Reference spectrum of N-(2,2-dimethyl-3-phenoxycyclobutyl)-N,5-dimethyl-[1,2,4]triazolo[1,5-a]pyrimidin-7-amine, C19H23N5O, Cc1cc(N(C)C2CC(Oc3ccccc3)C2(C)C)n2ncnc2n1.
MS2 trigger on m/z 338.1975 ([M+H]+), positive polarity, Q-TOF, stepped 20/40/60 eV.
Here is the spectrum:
79.0544  17% / 81.0701  25% / 105.0702  11% / 107.0500  12% / 109.0512  15% / 133.0654  22% / 164.0938  78% / 338.1981  100%
